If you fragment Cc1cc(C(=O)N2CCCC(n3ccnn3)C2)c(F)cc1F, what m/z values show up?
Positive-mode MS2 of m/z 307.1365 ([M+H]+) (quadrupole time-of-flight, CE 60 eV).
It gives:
77.0389 23 C6H5+
101.0205 162
107.0299 122
127.0362 999 C7H5F2+
155.0310 964 C8H5F2O+
CCS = 169.5
